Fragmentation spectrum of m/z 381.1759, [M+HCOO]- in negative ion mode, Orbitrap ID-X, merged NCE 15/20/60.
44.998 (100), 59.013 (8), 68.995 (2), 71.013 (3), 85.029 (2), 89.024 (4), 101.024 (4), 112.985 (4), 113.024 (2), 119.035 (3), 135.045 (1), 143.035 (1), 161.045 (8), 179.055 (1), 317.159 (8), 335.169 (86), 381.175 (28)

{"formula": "C15H28O8", "diagnostic_ions": "59.013 = acetate or sugar cross-ring ion", "class": "Lipids and lipid-like molecules > Fatty Acyls > Fatty acyl glycosides", "smiles": "C=CC(CO)C(CCO)CCOC1OC(CO)C(O)C(O)C1O"}
